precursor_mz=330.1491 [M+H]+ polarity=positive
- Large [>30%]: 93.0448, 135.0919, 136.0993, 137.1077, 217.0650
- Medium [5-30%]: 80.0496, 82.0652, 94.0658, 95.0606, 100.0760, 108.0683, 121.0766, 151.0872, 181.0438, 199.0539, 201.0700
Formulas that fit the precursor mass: C15H19N7S (-1.3 ppm), C14H23N3O4S (+2.7 ppm), C19H23NO2S (-9.5 ppm); 47 CHNOPSFCl formulas within 10 ppm. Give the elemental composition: C14H23N3O4S. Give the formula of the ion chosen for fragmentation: C14H24N3O4S+. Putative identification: [(2S,4R)-4-methoxy-1-[(2-methyl-4,5,6,7-tetrahydro-2H-indazol-3-yl)sulfonyl]pyrrolidin-2-yl]methanol. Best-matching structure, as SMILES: COC1CC(CO)N(S(=O)(=O)c2c3c(nn2C)CCCC3)C1. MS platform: Bruker timsTOF Pro 2. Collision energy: 40 eV. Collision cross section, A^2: 169.9.
